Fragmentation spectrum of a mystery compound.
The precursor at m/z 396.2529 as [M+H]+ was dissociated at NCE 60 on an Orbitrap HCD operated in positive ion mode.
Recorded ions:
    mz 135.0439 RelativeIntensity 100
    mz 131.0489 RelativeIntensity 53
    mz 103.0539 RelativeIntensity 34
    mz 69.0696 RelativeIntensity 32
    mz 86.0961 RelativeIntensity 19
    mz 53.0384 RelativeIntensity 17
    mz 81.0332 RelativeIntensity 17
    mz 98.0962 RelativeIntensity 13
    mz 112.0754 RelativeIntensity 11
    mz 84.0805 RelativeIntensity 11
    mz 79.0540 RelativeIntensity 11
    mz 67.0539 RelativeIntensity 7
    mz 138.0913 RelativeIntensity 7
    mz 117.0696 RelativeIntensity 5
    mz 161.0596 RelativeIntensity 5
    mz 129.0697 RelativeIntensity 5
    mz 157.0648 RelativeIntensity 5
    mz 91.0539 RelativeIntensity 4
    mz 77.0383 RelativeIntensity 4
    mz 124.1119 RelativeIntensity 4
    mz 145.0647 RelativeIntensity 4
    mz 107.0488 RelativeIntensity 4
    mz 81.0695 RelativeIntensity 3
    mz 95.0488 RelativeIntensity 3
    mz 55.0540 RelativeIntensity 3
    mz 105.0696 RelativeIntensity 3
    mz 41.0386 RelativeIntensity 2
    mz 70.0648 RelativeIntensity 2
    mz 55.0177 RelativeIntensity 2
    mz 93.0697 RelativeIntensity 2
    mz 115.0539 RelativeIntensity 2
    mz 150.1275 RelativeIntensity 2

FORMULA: C25H33NO3
GROUPS: amide, benzene ring, piperidine
SMILES: O=C(C=CC=CCCCCCCC=Cc1ccc2c(c1)OCO2)N1CCCCC1
NAME: Piperchabamide c
